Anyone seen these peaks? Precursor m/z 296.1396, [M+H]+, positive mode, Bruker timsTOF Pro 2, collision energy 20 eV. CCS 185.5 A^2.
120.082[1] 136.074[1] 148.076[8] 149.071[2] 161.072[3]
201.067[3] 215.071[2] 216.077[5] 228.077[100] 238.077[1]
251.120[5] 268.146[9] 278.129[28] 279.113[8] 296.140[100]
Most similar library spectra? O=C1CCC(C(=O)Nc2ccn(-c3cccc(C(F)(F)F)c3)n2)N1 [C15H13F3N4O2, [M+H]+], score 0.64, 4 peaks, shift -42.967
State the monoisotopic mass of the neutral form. 295.1321
Possible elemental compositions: C9H19ClFN7O (-0.1 ppm), C17H17N3O2 (+0.8 ppm), C9H18F5N3O2 (+1.4 ppm), C11H23Cl2N5 (-2.5 ppm), C14H21ClF3N (+2.9 ppm); 24 CHNOPSFCl formulas within 10 ppm
What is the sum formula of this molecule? C17H17N3O2
Main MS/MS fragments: 278.129 C17H16N3O+, 268.146 C16H18N3O+, 228.077 C12H10N3O2+
Structure, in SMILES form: N#CC1(C(=O)Nc2ccc3c(c2)CC(=O)N3)CC12CCCC2
